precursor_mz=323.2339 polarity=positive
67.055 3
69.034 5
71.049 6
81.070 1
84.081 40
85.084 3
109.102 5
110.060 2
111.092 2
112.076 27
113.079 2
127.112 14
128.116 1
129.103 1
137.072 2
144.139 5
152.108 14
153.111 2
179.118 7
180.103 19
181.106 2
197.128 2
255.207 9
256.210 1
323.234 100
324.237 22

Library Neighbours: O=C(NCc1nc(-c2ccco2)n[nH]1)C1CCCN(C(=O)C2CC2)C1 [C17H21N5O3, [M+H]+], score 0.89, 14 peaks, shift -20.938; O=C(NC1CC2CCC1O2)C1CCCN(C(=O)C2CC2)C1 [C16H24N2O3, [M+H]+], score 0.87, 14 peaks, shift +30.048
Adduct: [M+H]+
Candidate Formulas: C18H30N2O3 (+3.0 ppm), C16H27FN6 (-4.7 ppm), C18H33ClF2 (+8.5 ppm); 15 CHNOPSFCl formulas within 10 ppm
Formula: C18H30N2O3
Fragments: 180.103 C10H14NO2+, 152.108 C9H14NO+, 127.112 C8H15O+, 112.076 C6H10NO+, 84.081 C5H10N+
Smiles: CC(CCC1CCCO1)NC(=O)C1CCCN(C(=O)C2CC2)C1
Instrument: Bruker timsTOF Pro 2
Collision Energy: stepped 20/40/60 eV
Ccs: 177.5
